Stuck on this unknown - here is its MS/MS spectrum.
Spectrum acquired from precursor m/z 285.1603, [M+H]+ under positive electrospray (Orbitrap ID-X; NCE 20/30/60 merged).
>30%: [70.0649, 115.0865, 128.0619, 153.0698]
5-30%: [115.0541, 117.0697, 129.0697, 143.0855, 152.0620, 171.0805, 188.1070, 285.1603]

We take [M+H]+, so the intact neutral weighs 285.1603 - 1.0073 = 284.1530 Da.
Accurate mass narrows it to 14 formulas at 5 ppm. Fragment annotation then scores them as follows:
C10H20N8S -0.5 ppm, 53%
C8H22FN6O2P +1.5 ppm, 81%
C17H20N2O2 +1.9 ppm, 100%
C7H18F2N8O2 +3.3 ppm, 57%
C7H21FN8OS -4.5 ppm, 57%
Of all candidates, C17H20N2O2 explains the product ions best (+1.9 ppm, RDBE 9).
Going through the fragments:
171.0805 C12H11O+, loss of C5H10N2O
153.0698 C12H9+, loss of C5H12N2O2
143.0855 C11H11+, loss of C6H10N2O2
129.0697 C10H9+, loss of C7H12N2O2
128.0619 C10H8+, loss of C7H13N2O2
115.0865 C5H11N2O+, loss of C12H10O
70.0649 C4H8N+, loss of C13H13NO2; pyrrolinium (proline/pyrrolidine immonium)
The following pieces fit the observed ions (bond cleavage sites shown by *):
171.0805 *C1c2ccccc2CC1OCC#C
115.0865 *NC(=O)C1CCCN1
70.0649 *C1CCCN1
Pretty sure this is C#CCOC1Cc2ccccc2C1NC(=O)C1CCCN1 - formula checks out as C17H20N2O2.
